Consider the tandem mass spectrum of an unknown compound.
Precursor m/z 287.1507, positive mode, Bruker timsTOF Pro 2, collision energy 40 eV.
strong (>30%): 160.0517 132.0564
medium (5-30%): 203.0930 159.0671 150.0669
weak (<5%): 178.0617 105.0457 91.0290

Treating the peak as [M+H]+ leaves a neutral of 287.1507 - 1.0073 = 286.1434 Da.
Within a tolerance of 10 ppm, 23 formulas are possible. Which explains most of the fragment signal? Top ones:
C15H18N4O2 +1.6 ppm, 100%
C13H23N2O3P -4.2 ppm, 100%
C14H23ClN2O2 -4.8 ppm, 99%
Fragment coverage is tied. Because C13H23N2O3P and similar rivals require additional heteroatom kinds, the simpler C15H18N4O2 is chosen (+1.6 ppm; RDBE 9).
Sub-formulas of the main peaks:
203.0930 C10H11N4O+, loss of C5H8O
160.0517 C8H6N3O+, loss of C7H13NO
159.0671 C8H7N4+, loss of C7H12O2
132.0564 C7H6N3+, loss of C8H13NO2
Annotated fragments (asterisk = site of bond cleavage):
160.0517 *C(=O)c1ccnc2c1ncn2C
132.0564 *c1ccnc2c1ncn2C
Match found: C15H18N4O2 / Cn1cnc2c(C(=O)N3CCOC(C4CC4)C3)ccnc21
